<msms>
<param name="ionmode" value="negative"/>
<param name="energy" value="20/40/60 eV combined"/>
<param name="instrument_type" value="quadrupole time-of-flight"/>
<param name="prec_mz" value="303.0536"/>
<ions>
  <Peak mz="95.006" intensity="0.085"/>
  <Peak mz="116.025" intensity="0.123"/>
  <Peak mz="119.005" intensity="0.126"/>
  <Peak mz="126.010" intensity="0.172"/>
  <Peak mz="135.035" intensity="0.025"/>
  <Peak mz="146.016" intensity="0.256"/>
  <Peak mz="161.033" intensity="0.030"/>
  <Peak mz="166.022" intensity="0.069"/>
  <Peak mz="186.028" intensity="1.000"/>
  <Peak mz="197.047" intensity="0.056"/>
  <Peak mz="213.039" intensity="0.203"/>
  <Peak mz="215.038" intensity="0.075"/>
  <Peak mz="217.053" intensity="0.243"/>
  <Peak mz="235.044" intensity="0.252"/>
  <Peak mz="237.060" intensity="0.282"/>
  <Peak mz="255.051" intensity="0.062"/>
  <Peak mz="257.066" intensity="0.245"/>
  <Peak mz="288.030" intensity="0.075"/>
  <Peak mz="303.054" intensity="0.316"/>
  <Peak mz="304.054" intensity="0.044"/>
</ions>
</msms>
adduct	[M-H]-
neutral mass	304.0606
formula	C11H11F3N4OS
rdbe	7
smiles	CSCC(=O)NCc1nnc2ccc(C(F)(F)F)cn12
